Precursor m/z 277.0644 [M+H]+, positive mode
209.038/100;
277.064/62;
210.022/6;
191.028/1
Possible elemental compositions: C7H11F3N2O6 (+0.7 ppm), C13H12N2O3S (+0.9 ppm), C12H14ClFO4 (+2.4 ppm), C7H18Cl2N4OS (-2.6 ppm), C10H10F2N2O5 (+4.9 ppm); 26 CHNOPSFCl formulas within 5 ppm
Give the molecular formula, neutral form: C13H12N2O3S
Assigned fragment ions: 209.038 C9H9N2O2S+
2D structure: O=C(NS(=O)(=O)c1cccc2ncccc12)C1CC1
Instrument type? Orbitrap ID-X
CE: NCE 20
